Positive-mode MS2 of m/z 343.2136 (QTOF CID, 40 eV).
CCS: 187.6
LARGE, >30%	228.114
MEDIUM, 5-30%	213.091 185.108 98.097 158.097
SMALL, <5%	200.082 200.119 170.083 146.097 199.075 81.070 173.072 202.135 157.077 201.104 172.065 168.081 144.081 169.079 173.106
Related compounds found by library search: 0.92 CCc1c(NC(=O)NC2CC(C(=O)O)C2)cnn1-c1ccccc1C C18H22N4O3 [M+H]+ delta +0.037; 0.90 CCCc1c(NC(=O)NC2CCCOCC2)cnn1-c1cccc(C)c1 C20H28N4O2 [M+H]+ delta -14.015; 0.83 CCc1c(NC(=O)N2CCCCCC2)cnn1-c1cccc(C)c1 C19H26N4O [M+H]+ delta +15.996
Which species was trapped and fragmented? [M+H]+
Formula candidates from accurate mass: C14H29F3N4S (-0.5 ppm), C19H26N4O2 (+2.2 ppm), C14H24F2N8 (-8.4 ppm); 33 CHNOPSFCl formulas within 10 ppm
Empirical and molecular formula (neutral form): C19H26N4O2
Annotate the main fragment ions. 228.114 C13H14N3O+; 200.119 C12H14N3+; 200.082 C11H10N3O+; 185.108 C12H13N2+; 170.083 C11H10N2+; 98.097 C6H12N+
List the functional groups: alcohol; urea; benzene ring; pyrazole
Structural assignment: CCc1c(NC(=O)NC2CCCCC2O)cnn1-c1ccccc1C
